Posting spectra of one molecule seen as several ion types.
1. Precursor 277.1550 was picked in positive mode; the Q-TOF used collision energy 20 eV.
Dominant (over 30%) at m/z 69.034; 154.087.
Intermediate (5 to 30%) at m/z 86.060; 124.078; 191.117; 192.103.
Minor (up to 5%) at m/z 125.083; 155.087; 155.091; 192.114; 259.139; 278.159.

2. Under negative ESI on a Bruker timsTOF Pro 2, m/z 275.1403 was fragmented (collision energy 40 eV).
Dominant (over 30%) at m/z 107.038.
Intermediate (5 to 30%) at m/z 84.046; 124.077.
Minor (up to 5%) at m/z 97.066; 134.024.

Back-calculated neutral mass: 276.1477 from 277.1550 as [M+H]+; 276.1476 from 275.1403 as [M-H]-.
1. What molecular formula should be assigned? C15H20N2O3
2. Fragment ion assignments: from the [M-H]- precursor, 124.077 C7H10NO-; 107.038 C6H5NO-; 97.066 C6H9O-; 84.046 C4H6NO-
3. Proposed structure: COc1ccccc1NC(=O)CCCNC(=O)C1CC1
4. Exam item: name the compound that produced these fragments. 4-(cyclopropylformamido)-N-(2-methoxyphenyl)butanamide
